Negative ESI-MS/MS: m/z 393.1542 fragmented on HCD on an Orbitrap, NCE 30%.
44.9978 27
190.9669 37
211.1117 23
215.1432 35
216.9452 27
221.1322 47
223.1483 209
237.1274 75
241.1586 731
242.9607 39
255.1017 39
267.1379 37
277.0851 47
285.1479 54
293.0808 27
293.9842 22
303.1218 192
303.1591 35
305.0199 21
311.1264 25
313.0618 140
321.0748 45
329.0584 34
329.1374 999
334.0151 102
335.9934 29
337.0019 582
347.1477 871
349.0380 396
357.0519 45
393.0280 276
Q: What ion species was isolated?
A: [M+HCOO]-
Q: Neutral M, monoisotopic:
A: 348.1573
Q: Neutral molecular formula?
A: C19H24O6
Q: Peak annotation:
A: 347.1477 C19H23O6-, 329.1374 C19H21O5-, 303.1218 C17H19O5-, 241.1586 C17H21O-, 223.1483 C17H19-
